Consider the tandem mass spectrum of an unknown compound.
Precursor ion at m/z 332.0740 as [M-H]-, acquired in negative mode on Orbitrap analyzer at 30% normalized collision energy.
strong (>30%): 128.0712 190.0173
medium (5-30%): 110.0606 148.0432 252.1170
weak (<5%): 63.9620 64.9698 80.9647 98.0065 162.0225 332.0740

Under [M-H]-, neutral M equals 332.0740 + 1.0073 = 333.0813 Da.
Candidates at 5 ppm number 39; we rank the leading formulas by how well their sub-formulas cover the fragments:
C11H21ClFNO5S -0.1 ppm, 100%
C10H21FNO6PS +0.5 ppm, 100%
C12H19N3O4S2 -1.3 ppm, 100%
C9H20FN3O5S2 -4.7 ppm, 100%
C9H17F2N3O6S +2.0 ppm, 94%
Tied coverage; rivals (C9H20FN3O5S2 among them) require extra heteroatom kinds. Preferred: C12H19N3O4S2, -1.3 ppm, RDBE 5.
Breaking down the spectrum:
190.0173 C6H8NO4S-, loss of C6H10N2S
148.0432 C5H10NO2S-, loss of C7H8N2O2S
128.0712 C6H10NO2-, loss of C6H8N2O2S2
110.0606 C6H8NO-, loss of C6H10N2O3S2
98.0065 C4H4NS-, loss of C8H14N2O4S
Pretty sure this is Cc1csc(C(C)NS(=O)(=O)N2CCCC(C(=O)O)C2)n1 - formula checks out as C12H19N3O4S2.
